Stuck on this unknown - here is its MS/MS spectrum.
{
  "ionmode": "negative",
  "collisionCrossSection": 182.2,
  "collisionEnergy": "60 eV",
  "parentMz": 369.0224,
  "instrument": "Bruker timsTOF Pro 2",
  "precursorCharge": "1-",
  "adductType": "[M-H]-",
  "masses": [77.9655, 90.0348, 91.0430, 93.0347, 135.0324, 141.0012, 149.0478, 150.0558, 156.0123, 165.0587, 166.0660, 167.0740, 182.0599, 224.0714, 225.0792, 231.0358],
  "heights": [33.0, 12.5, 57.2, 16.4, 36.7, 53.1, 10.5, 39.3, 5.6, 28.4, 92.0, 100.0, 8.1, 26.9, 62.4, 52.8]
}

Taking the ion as [M-H]-, the neutral mass is 369.0224 + 1.0073 = 370.0297 Da.
196 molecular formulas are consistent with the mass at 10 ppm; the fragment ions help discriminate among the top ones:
C14H14N2O6S2 +0.9 ppm, 100%
C13H12FN4O4PS -1.1 ppm, 100%
C17H11ClN4O2S +1.5 ppm, 100%
C14H12ClFN4O3S -1.6 ppm, 100%
C16H11N4O3PS +2.0 ppm, 100%
Tied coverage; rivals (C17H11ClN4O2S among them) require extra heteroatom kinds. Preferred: C14H14N2O6S2, +0.9 ppm, RDBE 9.
Explaining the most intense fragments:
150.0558 C8H8NO2-, loss of C6H5NO4S2
141.0012 C6H5O2S-, loss of C8H8N2O4S
93.0347 C6H5O-, loss of C8H8N2O5S2
91.0430 C6H5N-, loss of C8H8NO6S2
77.9655 NO2S-, loss of C14H13NO4S
Final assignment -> methyl 3-(4-sulfamoylbenzenesulfonamido)benzoate, C14H14N2O6S2, COC(=O)c1cccc(NS(=O)(=O)c2ccc(S(N)(=O)=O)cc2)c1
